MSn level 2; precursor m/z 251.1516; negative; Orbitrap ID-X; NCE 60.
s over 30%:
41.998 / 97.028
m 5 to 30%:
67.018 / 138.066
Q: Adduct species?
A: [M-H]-
Q: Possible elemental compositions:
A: C12H20N4O2 (+1.0 ppm), C9H21FN4O3 (-3.5 ppm), C7H21ClN8 (+4.4 ppm)
Q: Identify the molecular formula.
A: C12H20N4O2
Q: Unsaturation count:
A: 5
Q: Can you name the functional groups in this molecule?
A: amide
Q: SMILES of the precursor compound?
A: CC(C)CCNC(=O)C1CCn2c(n[nH]c2=O)C1
